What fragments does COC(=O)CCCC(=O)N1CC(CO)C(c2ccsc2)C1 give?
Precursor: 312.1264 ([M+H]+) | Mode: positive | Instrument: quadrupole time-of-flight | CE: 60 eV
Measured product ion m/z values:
77.0395 9
79.0562 13
85.0115 4
97.0115 100
98.0605 28
101.0623 8
103.0547 20
104.0641 4
109.0119 10
111.0262 10
115.0545 41
116.0628 12
123.0266 70
134.0191 73
137.0423 37
147.0265 9
149.0427 17
152.0164 5
176.0547 6
252.1060 21
Collision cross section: 173.2
